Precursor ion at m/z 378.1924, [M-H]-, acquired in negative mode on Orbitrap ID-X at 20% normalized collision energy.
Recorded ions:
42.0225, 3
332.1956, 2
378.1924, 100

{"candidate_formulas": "C18H29ClF3N3 (-1.4 ppm), C17H30FNO7 (-2.5 ppm), C21H25N5O2 (-3.0 ppm), C13H27ClFN9O (-3.8 ppm), C15H29F4NO5 (+3.9 ppm); 23 CHNOPSFCl formulas within 5 ppm", "formula": "C21H25N5O2", "groups": "amide; benzene ring; pyridine; imidazole", "smiles": "CN(C)c1cc(CNC(=O)c2ccc3c(c2)[nH]c(=O)n3C2CCCC2)ccn1"}
